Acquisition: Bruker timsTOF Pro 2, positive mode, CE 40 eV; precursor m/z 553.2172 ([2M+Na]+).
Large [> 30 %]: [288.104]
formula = C14H19NO2S
